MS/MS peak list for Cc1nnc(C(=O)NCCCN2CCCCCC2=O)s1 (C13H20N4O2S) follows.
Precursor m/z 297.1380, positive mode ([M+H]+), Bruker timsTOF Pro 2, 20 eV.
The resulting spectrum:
above 30% of base peak: 154.1236 [C9H16NO+],197.1293 [C10H17N2O2+],297.1387 [C13H21N4O2S+]
5-30%: 184.0548 [C7H10N3OS+]
below 5%: 101.0178 [C3H5N2S+],126.0923 [C7H12NO+],153.1393 [C9H17N2+],179.1191 [C10H15N2O+]
CCS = 168.8
